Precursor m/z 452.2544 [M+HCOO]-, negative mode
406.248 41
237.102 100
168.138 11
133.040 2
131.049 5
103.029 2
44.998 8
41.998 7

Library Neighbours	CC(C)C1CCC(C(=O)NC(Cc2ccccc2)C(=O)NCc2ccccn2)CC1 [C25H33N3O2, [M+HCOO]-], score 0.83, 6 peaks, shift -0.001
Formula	C25H33N3O2
Precursor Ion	C26H34N3O4-
Fragments	406.248 C25H32N3O2-, 237.102 C15H13N2O-, 168.138 C10H18NO-, 131.049 C9H7O-, 41.998 CNO-
Diagnostic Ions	41.998 = cyanate
Rdbe	11
Class	Carboxylic acids and derivatives
Smiles	N(C(=O)C1CCC(C(C)C)CC1)C(Cc1ccccc1)C(=O)NCc1cccnc1
Instrument	Orbitrap ID-X, MSn scans merged into one pseudo-MS2
Collision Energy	stepped or merged NCE 15/20/40/60
